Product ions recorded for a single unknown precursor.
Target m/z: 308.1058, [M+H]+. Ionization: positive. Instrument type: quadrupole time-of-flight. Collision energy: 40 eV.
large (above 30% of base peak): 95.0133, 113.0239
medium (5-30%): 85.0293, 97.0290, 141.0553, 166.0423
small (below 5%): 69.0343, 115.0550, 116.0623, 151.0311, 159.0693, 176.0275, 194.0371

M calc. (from [M+H]+): 308.1058 - 1.0073 = 307.0985 Da
Formula: C16H18ClNO3, +3.3 ppm, RDBE 8 (one of 48 candidates at 10 ppm).
Can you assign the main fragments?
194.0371 C10H9ClNO+, loss of C6H10O2
166.0423 C9H9ClN+, loss of C7H10O3
141.0553 C7H9O3+, loss of C9H10ClN
113.0239 C5H5O3+, loss of C11H14ClN
97.0290 C5H5O2+, loss of C11H14ClNO
95.0133 C5H3O2+, loss of C11H16ClNO
85.0293 C4H5O2+, loss of C12H14ClNO
69.0343 C4H5O+, loss of C12H14ClNO2
Bond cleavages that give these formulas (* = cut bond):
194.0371 *C(=O)N1CCc2c(Cl)cccc2C1
166.0423 *N1CCc2c(Cl)cccc2C1
141.0553 *C(=O)C1(C(=O)OCC)CC1
113.0239 *OC(=O)C1(C(*)=O)CC1
The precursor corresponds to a C16H18ClNO3 species with structure CCOC(=O)C1(C(=O)N2CCc3c(Cl)cccc3C2)CC1.
